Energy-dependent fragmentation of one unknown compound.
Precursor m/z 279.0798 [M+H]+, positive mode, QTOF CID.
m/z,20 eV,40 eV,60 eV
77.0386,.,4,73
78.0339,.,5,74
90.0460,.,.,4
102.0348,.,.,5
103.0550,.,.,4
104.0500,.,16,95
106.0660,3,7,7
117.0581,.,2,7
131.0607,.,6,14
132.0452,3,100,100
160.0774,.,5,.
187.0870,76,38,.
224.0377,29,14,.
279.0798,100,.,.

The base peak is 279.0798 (C13H15N2O3S+) when the collision energy is low and 132.0452 (C8H6NO+) when it is high.
Formula: C13H14N2O3S
Smiles: C#CCNC(=O)c1ccc(N2CCCS2(=O)=O)cc1
